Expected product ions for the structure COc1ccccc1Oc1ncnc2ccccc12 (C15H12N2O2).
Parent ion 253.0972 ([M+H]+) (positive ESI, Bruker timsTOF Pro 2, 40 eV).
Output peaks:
s, > 30 %: 92.0258 [C6H4O+]	119.0370 | m, 5–30 %: 77.0386 [C6H5+]	92.0496	130.0530 [C8H6N2+]	147.0558 [C8H7N2O+]	237.0665 [C14H9N2O2+]	238.0739 [C14H10N2O2+]
CCS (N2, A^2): 155.3
